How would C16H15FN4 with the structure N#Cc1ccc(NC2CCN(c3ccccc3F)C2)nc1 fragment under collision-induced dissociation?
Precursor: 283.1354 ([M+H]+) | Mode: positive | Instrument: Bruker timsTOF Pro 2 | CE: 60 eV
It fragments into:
tall, > 30 % | 95.030 [C6H4F+], 103.030 [C6H3N2+], 122.040 [C7H5FN+], 144.056 [C8H6N3+]
medium, 5–30 % | 75.024 [C6H3+], 76.019 [C5H2N+], 77.039 [C6H5+], 102.034 [C7H4N+], 109.046 [C7H6F+], 123.038, 124.056 [C7H7FN+], 148.056 [C9H7FN+]
CCS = 166.1
